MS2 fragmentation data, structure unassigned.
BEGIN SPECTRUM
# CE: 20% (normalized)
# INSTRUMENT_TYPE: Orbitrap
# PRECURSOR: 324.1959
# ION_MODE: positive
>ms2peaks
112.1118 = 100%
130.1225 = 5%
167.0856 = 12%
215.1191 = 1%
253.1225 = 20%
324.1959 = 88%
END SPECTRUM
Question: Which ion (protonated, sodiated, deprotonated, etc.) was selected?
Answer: [M+H]+
Question: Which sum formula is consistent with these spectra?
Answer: C21H25NO2
Question: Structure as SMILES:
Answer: CC(CN1CCCC1)OC(=O)C(c1ccccc1)c1ccccc1
